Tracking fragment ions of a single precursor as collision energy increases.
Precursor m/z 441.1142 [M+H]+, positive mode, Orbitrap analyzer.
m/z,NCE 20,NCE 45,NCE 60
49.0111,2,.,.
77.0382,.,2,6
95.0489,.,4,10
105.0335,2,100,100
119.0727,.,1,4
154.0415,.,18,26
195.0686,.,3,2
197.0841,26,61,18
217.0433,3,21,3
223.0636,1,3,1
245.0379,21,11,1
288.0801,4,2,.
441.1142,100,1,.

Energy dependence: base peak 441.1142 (C22H22ClN4O2S+) at low CE -> 105.0335 (C7H5O+) at high CE.
fragments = 245.0379 C12H9N2O2S+; 217.0433 C11H9N2OS+; 197.0841 C10H14ClN2+; 154.0415 C8H9ClN+; 105.0335 C7H5O+
formula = C22H21ClN4O2S
smiles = O=C(Nc1nc(CC(=O)N2CCN(c3ccccc3Cl)CC2)cs1)c1ccccc1
